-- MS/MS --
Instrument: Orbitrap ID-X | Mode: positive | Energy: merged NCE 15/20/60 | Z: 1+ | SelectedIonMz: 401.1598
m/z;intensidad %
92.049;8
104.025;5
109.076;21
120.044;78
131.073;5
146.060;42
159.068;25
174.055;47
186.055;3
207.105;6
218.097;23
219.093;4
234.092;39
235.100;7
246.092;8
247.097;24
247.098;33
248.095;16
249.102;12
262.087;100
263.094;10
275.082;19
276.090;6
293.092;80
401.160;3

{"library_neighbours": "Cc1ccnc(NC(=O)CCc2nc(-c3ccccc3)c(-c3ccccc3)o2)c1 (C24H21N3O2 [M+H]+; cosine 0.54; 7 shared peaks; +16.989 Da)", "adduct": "[M+H]+", "candidate_formulas": "C9H22F5N8O2P (+0.4 ppm), C23H20N4O3 (-2.5 ppm), C20H30Cl2N2S (+4.6 ppm), C16H26F2O9 (-4.9 ppm); 68 CHNOPSFCl formulas within 5 ppm", "formula": "C23H20N4O3", "groups": "phenol; nitro; benzene ring; pyridine", "name": "BoNT-IN-1", "smiles": "Cc1ccnc(NC(c2ccccc2[N+](=O)[O-])c2ccc3ccc(C)nc3c2O)c1"}
